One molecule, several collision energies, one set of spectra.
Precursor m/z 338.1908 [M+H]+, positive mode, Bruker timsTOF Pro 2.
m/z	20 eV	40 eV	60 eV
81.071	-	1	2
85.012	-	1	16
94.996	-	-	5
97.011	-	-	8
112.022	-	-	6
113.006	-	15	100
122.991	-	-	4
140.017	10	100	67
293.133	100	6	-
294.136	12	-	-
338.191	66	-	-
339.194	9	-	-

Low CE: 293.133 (C15H21N2O2S+) most intense. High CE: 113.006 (C5H5OS+) most intense.
1. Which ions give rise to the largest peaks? 293.133 C15H21N2O2S+, 140.017 C6H6NOS+, 113.006 C5H5OS+, 85.012 C4H5S+
2. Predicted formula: C17H27N3O2S
3. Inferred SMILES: CN(C)CC1COC2(CCCC2)CN1Cc1cc(C(N)=O)cs1
